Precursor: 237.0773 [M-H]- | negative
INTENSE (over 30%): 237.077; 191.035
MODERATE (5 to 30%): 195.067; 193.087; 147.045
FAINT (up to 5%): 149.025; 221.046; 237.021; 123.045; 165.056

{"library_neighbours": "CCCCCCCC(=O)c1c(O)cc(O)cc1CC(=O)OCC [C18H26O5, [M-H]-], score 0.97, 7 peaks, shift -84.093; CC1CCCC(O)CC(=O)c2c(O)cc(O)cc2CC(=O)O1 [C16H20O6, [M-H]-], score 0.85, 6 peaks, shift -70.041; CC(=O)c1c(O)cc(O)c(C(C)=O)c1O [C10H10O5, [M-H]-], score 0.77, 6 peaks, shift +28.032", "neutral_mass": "238.0841", "formula": "C12H14O5", "class": "Organic oxygen compounds / Organooxygen compounds", "groups": "ester, ketone, phenol, benzene ring", "smiles": "CCOC(=O)Cc1cc(O)cc(O)c1C(C)=O", "name": "Curvulin", "reported_from": "Pseudocochliobolus pallescens, Curvularia lunata", "instrument": "Orbitrap ID-X", "collision_energy": "20% (normalized)"}
